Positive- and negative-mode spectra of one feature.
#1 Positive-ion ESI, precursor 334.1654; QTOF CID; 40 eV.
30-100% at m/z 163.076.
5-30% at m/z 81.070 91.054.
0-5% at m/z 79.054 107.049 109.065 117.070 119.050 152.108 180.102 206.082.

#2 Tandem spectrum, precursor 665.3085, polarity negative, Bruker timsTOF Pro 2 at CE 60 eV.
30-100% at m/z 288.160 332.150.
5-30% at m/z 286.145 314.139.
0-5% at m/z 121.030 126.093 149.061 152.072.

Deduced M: 333.1581 from 334.1654 as [M+H]+; 333.1579 from 665.3085 as [2M-H]-.
Formula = C18H23NO5
Fragments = from the [M+H]+ precursor, 180.102 C10H14NO2+, 163.076 C10H11O2+, 119.050 C8H7O+, 91.054 C7H7+, 81.070 C6H9+
Smiles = O=C(O)C1CCCC(C(=O)NCCc2ccc3c(c2)OCCO3)C1
Name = 3-{[2-(2,3-dihydro-1,4-benzodioxin-6-yl)ethyl]carbamoyl}cyclohexane-1-carboxylic acid
